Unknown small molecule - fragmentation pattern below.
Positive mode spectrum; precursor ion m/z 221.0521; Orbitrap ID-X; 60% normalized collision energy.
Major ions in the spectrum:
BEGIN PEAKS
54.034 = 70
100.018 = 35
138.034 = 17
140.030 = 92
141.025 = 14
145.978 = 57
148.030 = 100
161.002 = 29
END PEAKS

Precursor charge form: [M+H-H2O]+. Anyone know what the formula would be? C11H8F2N2O2. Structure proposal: Cc1cn(-c2c(F)cccc2F)nc1C(=O)O. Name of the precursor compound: 1-(2,6-difluorophenyl)-4-methyl-1H-pyrazole-3-carboxylic acid.
